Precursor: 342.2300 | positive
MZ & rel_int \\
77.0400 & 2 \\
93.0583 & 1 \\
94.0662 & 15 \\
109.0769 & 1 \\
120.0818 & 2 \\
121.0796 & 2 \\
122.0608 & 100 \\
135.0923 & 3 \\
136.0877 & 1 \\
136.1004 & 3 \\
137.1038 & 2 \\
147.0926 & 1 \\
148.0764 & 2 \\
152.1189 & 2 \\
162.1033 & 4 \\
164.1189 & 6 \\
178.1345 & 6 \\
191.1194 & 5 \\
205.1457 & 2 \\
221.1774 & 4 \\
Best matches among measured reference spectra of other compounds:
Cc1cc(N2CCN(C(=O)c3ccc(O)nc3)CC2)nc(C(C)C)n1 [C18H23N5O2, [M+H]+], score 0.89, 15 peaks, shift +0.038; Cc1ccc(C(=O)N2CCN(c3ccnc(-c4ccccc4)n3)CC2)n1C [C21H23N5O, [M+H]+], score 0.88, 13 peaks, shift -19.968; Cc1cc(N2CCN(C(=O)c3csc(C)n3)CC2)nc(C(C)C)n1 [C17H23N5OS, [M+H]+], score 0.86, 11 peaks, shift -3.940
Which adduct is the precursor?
[M+H]+
Empirical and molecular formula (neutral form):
C19H27N5O
Elemental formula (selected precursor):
C19H28N5O+
Assigned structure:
N1(c2cc(C)nc(C(C)C)n2)CCN(C(=O)c2ccc(C)n2C)CC1
MS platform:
Bruker timsTOF Pro 2
Energy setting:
60 eV
Collision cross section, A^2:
193.8
